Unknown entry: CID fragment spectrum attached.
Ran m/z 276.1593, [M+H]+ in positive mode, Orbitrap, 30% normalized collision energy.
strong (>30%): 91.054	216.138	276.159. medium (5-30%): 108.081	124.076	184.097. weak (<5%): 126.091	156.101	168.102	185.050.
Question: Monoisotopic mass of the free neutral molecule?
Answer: 275.1521
Question: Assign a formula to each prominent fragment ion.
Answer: 216.138 C14H18NO+, 184.097 C9H14NO3+, 91.054 C7H7+
Question: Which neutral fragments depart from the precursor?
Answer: C7H8 (toluene) to 184.097
Question: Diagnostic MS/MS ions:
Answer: 91.054 = benzyl/tropylium
Question: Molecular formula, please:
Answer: C16H21NO3
Question: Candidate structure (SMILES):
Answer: COC(=O)C12CCCN1CC(OCc1ccccc1)C2
Question: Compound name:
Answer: Methyl (2R,7aR)-2-(benzyloxy)tetrahydro-1H-pyrrolizine-7a(5H)-carboxylate
